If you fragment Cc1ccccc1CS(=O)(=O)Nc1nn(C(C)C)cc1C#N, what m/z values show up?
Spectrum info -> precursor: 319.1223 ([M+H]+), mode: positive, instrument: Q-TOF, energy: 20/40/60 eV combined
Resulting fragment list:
abundant [30-100%]: 163.0986 / 121.0518 / 105.0706
less abundant [5-30%]: 255.1606 / 103.0548 / 79.0545 / 77.0389
low abundance [0-5%]: 94.0407
CCS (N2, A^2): 168.1
